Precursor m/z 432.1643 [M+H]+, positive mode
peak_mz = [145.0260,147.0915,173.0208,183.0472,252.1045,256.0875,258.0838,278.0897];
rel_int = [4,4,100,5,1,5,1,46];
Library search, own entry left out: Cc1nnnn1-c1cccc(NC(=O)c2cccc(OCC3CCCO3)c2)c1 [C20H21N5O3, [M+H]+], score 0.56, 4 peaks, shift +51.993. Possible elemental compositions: C21H20F3N5O2 (+0.3 ppm), C24H19F2N5O (+2.9 ppm), C15H25N7O6S (-3.9 ppm); 85 CHNOPSFCl formulas within 5 ppm. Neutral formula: C21H20F3N5O2. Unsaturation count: 13. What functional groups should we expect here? amide; benzene ring; pyrazole; pyrimidine; trifluoromethyl. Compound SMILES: CC(C)c1cc(=O)nc(-n2nc(C3CC3)cc2NC(=O)c2ccccc2C(F)(F)F)[nH]1. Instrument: Orbitrap ID-X. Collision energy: NCE 45.
